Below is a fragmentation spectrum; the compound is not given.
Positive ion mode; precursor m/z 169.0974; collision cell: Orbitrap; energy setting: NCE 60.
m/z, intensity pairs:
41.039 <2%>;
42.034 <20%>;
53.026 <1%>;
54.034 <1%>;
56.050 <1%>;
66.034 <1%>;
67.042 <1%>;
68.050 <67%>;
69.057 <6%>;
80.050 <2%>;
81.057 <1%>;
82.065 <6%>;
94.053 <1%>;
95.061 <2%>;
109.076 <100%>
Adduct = [M+H]+
Precursor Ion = C8H13N2O2+
Fragments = 109.076 C6H9N2+
Neutral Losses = C2H4O2 (acetic acid) to 109.076
Formula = C8H12N2O2
Rdbe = 4
Name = 3-(1,3-dimethyl-1H-pyrazol-4-yl)propanoic acid
Smiles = Cc1nn(C)cc1CCC(=O)O
